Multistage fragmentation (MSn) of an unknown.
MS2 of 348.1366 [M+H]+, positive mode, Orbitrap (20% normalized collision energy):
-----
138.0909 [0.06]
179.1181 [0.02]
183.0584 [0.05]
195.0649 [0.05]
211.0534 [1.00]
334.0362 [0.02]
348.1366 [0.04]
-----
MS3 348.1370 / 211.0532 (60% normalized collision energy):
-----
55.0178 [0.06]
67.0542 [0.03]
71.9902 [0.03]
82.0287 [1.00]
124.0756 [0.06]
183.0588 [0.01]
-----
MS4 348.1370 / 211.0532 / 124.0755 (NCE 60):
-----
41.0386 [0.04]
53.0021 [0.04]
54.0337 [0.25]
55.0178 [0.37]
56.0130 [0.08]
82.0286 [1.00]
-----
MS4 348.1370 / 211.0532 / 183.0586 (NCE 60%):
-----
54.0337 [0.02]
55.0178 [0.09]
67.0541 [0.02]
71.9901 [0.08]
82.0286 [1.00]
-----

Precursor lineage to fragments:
C17H22N3O3S+, minus C8H11NO gives C9H11N2O2S+, minus C2HNOS gives C7H10NO+
C17H22N3O3S+, minus C8H11NO gives C9H11N2O2S+, minus CO gives C8H11N2OS+
Q: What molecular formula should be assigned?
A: C17H21N3O3S
Q: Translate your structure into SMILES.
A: CCCc1cc(=O)nc(SCC(=O)Nc2ccc(OCC)cc2)[nH]1
